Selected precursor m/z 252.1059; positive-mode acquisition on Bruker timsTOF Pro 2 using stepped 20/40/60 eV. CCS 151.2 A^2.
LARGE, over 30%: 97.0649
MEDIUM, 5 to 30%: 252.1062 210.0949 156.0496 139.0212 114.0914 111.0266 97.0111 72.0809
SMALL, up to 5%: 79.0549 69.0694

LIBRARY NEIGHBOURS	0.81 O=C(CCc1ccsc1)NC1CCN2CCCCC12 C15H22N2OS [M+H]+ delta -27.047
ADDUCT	[M+H-H2O]+
NEUTRAL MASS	269.1086
CANDIDATE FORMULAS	C10H20FNO4S (-1.9 ppm), C13H19NO3S (+2.3 ppm), C11H21F2NS2 (+3.1 ppm), C7H20N5O2PS (+6.2 ppm); 15 CHNOPSFCl formulas within 10 ppm
FORMULA	C13H19NO3S
FRAGMENTS	97.0649 C6H9O+; 97.0111 C5H5S+; 72.0809 C4H10N+
GROUPS	carboxylic acid, amide, thiophene
SMILES	CCC(C)(CC(=O)O)NC(=O)CCc1ccsc1
